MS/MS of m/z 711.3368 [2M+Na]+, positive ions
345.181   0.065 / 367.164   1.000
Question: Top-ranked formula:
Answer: C19H24N2O4
Question: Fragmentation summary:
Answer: 367.164 C19H24N2NaO4+
Question: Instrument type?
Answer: Bruker timsTOF Pro 2
Question: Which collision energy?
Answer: 20 eV
Question: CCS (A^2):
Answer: 273.3
